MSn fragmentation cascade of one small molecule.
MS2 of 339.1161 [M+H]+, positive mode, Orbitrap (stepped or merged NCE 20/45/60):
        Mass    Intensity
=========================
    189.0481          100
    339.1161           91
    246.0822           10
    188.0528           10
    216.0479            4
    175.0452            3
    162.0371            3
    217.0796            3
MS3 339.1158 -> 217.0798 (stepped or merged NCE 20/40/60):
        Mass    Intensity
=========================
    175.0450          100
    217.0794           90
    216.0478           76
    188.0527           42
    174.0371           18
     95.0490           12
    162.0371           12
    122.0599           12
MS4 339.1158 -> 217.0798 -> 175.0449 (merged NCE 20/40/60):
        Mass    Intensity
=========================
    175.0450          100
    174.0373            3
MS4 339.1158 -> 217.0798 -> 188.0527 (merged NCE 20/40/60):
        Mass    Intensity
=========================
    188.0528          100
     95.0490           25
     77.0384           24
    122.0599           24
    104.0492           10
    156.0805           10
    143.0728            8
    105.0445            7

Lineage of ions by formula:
C19H19N2O2S+ -(C7H6O2)-> C12H13N2S+ -(C2H4N)-> C10H9NS+
C19H19N2O2S+ -(C7H6O2)-> C12H13N2S+ -(CH3N)-> C11H10NS+
FORMULA	C19H18N2O2S
SMILES	CC(Oc1ccccc1)C(=O)NCc1ccnc(-c2ccsc2)c1
